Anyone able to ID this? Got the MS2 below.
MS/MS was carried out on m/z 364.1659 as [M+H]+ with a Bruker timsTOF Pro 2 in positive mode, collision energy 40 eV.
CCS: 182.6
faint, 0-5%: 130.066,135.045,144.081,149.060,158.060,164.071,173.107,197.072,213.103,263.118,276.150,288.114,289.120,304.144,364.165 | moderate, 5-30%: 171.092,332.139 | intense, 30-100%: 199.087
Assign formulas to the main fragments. 332.139 C20H18N3O2+, 304.144 C19H18N3O+, 199.087 C12H11N2O+, 171.092 C11H11N2+, 158.060 C10H8NO+. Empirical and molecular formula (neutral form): C21H21N3O3. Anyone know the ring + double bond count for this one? 13. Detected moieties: ester; amide; methoxy; benzene ring; pyrazole. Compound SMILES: Cc1ccc(C(=O)OC)cc1NC(=O)c1ccc(-n2nc(C)cc2C)cc1.
